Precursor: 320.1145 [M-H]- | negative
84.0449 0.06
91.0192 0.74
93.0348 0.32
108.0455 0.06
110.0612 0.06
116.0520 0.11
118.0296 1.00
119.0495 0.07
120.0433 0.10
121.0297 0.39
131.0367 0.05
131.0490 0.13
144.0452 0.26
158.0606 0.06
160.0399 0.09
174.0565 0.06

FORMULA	C16H19NO6
FRAGMENTS	144.0452 C9H6NO-; 121.0297 C7H5O2-; 118.0296 C7H4NO-; 93.0348 C6H5O-; 91.0192 C6H3O-
GROUPS	carboxylic acid, amide, methoxy, benzene ring
SMILES	O(C)CCN(Cc1ccc2c(c1)OCO2)C(=O)C1CC1C(=O)O
INSTRUMENT	Bruker timsTOF Pro 2
COLLISION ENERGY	60 eV
CCS	182.6
